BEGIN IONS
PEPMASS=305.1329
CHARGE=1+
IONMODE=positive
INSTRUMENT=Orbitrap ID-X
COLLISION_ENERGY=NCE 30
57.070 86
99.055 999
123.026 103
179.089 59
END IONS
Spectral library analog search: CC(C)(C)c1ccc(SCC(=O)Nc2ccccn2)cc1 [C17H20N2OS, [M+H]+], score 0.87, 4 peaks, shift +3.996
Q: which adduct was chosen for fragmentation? [M+H]+
Theoretical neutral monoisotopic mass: 304.1245
Neutral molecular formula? C16H20N2O2S
Interpreted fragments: 179.089 C11H15S+, 123.026 C7H7S+, 99.055 C4H7N2O+, 57.070 C4H9+
Connectivity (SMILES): Cc1cc(NC(=O)CSc2ccc(C(C)(C)C)cc2)no1
